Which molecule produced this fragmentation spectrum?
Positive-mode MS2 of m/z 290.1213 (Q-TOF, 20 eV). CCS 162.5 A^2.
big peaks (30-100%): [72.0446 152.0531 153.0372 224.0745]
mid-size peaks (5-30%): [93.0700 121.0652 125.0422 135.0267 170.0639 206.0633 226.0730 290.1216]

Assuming [M+H]+, subtracting the adduct gives 290.1213 - 1.0073 = 289.1140 Da for the neutral.
The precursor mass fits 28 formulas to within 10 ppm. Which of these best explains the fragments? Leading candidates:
C8H21ClFN5OS +0.3 ppm, 45%
C7H21FN5O2PS +0.9 ppm, 92%
C16H19NO2S +1.3 ppm, 93%
C13H20FNO3S -2.7 ppm, 93%
C9H16FN7OS +6.6 ppm, 63%
Rather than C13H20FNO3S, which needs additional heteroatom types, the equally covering C16H19NO2S is selected (+1.3 ppm, RDBE 8).
Going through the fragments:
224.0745 C11H14NO2S+, loss of C5H6
206.0633 C11H12NOS+, loss of C5H8O
170.0639 C8H12NOS+, loss of C8H8O
153.0372 C8H9OS+, loss of C8H11NO
152.0531 C8H10NS+, loss of C8H10O2
135.0267 C8H7S+, loss of C8H13NO2
121.0652 C8H9O+, loss of C8H11NOS
93.0700 C7H9+, loss of C9H11NO2S
72.0446 C3H6NO+, loss of C13H14OS
Identified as N-({4H,6H,7H-thieno[3,2-c]pyran-4-yl}methyl)bicyclo[2.2.1]hept-5-ene-2-carboxamide (C16H19NO2S); SMILES: C1=CC2CC1C(C(=O)NCC1OCCc3sccc31)C2
